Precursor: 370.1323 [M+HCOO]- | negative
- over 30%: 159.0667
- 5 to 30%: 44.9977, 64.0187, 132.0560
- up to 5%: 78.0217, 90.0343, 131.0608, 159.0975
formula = C17H16FN5O
smiles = O=C(NCCc1ccc(F)cc1)c1ccc2nnc(C3CC3)n2n1
instrument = Orbitrap ID-X
collision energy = NCE 60%
